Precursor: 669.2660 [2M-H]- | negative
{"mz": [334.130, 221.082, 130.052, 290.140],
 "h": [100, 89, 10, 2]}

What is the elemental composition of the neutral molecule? C17H21NO6. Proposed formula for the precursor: C34H41N2O12-. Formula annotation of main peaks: 334.130 C17H20NO6-; 221.082 C12H13O4-; 130.052 C5H8NO3-. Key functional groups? carboxylic acid; amide; benzene ring; morpholine. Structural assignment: C1CCOc2cc(CCC(=O)N3CCOCC3C(=O)O)ccc2O1. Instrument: Bruker timsTOF Pro 2. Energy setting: 20/40/60 eV combined. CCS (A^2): 242.7.
